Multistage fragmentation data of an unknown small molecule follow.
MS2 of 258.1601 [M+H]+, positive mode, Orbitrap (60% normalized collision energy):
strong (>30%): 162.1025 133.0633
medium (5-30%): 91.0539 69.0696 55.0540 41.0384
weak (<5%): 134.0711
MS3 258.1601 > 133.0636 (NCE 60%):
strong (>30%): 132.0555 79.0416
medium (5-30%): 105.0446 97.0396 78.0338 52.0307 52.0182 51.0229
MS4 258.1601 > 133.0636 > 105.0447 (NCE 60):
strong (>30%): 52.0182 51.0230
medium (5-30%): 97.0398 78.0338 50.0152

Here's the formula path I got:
C15H20N3O+ -(C8H13O)-> C7H7N3+ -(CH2N)-> C6H5N2+
formula: C15H19N3O
smiles: n1ccc2c(c1)N1CCC(C1)N2C(=O)C(C)C1CC1
